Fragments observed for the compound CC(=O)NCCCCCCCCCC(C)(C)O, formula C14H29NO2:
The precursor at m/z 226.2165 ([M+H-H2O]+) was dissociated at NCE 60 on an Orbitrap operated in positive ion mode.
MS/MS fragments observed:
41.0385 / 29 "C3H5+"
43.0178 / 24 "C2H3O+"
43.0541 / 8 "C3H7+"
53.0384 / 2 "C4H5+"
55.0540 / 100 "C4H7+"
57.0697 / 10 "C4H9+"
60.0442 / 24 "C2H6NO+"
67.0541 / 3 "C5H7+"
69.0696 / 53 "C5H9+"
83.0853 / 4 "C6H11+"
